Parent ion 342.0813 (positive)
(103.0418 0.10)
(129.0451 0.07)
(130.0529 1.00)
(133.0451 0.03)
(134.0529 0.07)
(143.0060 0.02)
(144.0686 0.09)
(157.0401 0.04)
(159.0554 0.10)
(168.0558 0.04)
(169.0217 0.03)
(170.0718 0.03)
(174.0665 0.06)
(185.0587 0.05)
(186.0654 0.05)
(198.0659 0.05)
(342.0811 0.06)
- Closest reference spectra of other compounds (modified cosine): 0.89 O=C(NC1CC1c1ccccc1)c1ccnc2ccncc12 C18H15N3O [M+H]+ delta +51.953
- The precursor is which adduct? [M+H]+
- Which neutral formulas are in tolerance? C19H11N5S (+1.5 ppm), C18H13ClFN3O (+2.7 ppm), C17H13FN3O2P (+3.2 ppm); 92 CHNOPSFCl formulas within 10 ppm
- Empirical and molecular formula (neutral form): C18H13ClFN3O
- Which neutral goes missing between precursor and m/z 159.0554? C9H7ClFN
- Degree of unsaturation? 13
- Structural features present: amide, benzene ring, pyridine, aryl fluoride, aryl chloride
- Enter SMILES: O=C(NC1CC1c1ccc(Cl)c(F)c1)c1ccnc2ccncc12
- Which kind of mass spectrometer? Bruker timsTOF Pro 2
- Energy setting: 40 eV
- CCS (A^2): 187.6
